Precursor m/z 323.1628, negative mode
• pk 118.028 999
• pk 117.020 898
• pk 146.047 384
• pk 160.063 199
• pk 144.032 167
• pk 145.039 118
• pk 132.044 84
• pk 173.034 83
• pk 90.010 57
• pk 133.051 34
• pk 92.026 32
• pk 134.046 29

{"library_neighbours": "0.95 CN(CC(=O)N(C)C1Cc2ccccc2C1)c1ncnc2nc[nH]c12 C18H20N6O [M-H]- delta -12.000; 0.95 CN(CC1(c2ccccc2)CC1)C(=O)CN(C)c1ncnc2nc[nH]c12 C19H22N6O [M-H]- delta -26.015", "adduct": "[M-H]-", "neutral_mass": "324.1699", "formula": "C17H20N6O", "fragments": "160.063 C7H6N5-; 146.047 C6H4N5-; 117.020 C5HN4-", "diagnostic_ions": "134.046 = deprotonated adenine", "rdbe": "11", "name": "N-methyl-2-[methyl(7H-purin-6-yl)amino]-N-(2-phenylethyl)acetamide", "smiles": "CN(CCc1ccccc1)C(=O)CN(C)c1ncnc2nc[nH]c12", "instrument": "Bruker timsTOF Pro 2", "collision_energy": "60 eV", "ccs": "175.1"}
